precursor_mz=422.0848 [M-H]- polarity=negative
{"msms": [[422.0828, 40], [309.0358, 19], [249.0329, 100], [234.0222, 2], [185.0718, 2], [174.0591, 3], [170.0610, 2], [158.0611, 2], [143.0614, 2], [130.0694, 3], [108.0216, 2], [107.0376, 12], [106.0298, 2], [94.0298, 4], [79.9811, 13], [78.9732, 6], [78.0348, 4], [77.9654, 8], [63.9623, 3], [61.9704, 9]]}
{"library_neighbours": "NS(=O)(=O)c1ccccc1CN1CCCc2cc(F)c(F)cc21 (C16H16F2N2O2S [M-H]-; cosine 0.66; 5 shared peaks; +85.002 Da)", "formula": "C18H21N3O5S2", "fragments": "309.0358 C13H13N2O3S2-; 249.0329 C11H9N2O3S-; 79.9811 H2NO2S-; 77.9654 NO2S-; 61.9704 NOS-", "smiles": "CC1(C)SCCN(S(=O)(=O)c2ccc(Oc3ccncc3)cc2)C1C(=O)NO", "name": "Prinomastat", "instrument": "Orbitrap ID-X, MSn scans merged into one pseudo-MS2", "collision_energy": "NCE 20/30/40/60 merged"}
